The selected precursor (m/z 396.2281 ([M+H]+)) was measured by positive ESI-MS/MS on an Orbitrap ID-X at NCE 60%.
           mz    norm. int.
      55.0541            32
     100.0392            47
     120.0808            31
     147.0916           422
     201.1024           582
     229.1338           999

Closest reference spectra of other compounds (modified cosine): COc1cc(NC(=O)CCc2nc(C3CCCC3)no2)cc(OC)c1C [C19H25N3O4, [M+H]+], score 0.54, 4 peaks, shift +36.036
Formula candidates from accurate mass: C23H29N3O3 (-0.2 ppm), C11H29F4N9S (+1.4 ppm), C16H35ClN5O2P (-2.2 ppm), C20H36ClF2NS (-4.3 ppm); 27 CHNOPSFCl formulas within 5 ppm
What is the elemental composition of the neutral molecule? C23H29N3O3
Label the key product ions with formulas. 229.1338 C14H17N2O+; 201.1024 C12H13N2O+; 147.0916 C9H11N2+; 120.0808 C8H10N+; 100.0392 C4H6NO2+; 55.0541 C4H7+
Hydrogen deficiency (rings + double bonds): 11
SMILES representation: O=C(NC1CCCC1)C1CC(=O)N(c2ccc3c(c2)CCN3C(=O)C2CCC2)C1
